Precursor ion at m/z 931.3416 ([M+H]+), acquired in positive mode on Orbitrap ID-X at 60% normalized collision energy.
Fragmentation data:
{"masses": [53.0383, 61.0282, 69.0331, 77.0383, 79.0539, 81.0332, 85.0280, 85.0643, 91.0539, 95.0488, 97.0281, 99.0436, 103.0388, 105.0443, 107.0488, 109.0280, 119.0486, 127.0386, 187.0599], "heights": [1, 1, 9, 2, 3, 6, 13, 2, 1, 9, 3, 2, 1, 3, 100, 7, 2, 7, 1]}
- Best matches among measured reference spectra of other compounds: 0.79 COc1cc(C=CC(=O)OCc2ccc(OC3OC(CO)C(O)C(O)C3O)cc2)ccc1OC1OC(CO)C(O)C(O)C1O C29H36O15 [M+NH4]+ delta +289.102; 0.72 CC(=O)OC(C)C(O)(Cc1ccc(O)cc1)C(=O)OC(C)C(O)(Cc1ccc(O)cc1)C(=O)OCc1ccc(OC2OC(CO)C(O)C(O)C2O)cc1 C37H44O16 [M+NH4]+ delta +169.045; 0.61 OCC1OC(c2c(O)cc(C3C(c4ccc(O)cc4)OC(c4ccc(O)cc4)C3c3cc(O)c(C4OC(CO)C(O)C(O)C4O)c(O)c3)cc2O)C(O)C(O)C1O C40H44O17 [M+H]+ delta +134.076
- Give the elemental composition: C42H58O23
- Elemental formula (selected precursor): C42H59O23+
- Major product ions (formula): 127.0386 C6H7O3+, 109.0280 C6H5O2+, 107.0488 C7H7O+, 85.0280 C4H5O2+, 69.0331 C4H5O+
- Substructures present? ester; alcohol; glycoside; benzene ring
- Proper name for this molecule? Gymnoside III
- SMILES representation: CC(=O)OCC1OC(OC(CC(=O)OCc2ccc(OC3OC(CO)C(O)C(O)C3O)cc2)(CC(C)C)C(=O)OCc2ccc(OC3OC(CO)C(O)C(O)C3O)cc2)C(O)C(O)C1O
- Natural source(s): Gymnadenia conopsea
